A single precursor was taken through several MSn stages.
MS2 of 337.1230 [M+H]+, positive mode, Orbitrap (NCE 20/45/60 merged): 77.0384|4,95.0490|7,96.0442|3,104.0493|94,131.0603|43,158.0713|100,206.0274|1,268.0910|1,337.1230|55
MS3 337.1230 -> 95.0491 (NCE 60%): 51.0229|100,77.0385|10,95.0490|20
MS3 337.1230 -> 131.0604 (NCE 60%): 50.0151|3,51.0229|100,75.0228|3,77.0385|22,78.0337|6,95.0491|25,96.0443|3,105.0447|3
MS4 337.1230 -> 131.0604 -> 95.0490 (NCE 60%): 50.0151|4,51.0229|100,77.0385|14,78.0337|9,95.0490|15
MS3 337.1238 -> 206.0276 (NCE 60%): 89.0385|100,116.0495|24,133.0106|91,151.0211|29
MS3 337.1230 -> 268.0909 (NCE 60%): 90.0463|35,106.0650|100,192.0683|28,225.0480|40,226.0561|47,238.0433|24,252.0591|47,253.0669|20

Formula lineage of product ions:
C17H17N6S+ -(C2H3N3)-> C15H14N3S+
FORMULA	C17H16N6S
SMILES	CCc1cc2c(NCc3ccc(-n4cncn4)cc3)ncnc2s1
